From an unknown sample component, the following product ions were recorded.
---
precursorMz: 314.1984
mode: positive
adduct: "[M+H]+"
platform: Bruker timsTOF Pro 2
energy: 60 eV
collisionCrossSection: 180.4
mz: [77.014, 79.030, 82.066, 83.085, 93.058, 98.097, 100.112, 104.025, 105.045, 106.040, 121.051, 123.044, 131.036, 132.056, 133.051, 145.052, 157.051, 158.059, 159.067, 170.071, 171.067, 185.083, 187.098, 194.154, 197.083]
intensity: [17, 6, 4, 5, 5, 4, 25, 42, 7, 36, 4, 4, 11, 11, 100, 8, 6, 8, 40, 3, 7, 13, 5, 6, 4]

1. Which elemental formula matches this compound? C17H23N5O
2. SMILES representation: CC1CCCN(C(=O)C2CCN(c3cnc(C#N)cn3)CC2)C1
